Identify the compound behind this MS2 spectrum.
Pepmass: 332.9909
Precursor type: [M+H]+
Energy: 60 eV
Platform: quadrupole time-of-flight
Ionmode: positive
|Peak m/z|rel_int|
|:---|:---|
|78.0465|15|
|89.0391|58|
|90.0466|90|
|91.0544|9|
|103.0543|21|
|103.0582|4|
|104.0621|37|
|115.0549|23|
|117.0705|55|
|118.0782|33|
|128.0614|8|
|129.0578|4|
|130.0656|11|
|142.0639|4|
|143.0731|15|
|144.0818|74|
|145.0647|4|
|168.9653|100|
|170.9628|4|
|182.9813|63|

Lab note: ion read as [M+H]+, so M = 332.9909 - 1.0073 = 331.9836 Da.
The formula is C11H13BrN2O3S (+1.8 ppm, RDBE 6).
Main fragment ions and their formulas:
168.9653 C7H6Br+, loss of C4H8N2O3S
91.0544 C7H7+, loss of C4H7BrN2O3S
90.0466 C7H6+, loss of C4H8BrN2O3S
89.0391 C7H5+, loss of C4H9BrN2O3S
Parts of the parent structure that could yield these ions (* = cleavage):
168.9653 *c1ccc(Br)cc1C
91.0544 *c1ccc(*)c(C)c1
90.0466 *c1ccc(*)c(C)c1
89.0391 *c1ccc(*)c(C)c1
The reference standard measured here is 1-(4-bromo-2-methylbenzenesulfonamido)cyclopropane-1-carboxamide, C11H13BrN2O3S, NC(=O)C1(NS(=O)(=O)c2ccc(Br)cc2C)CC1.
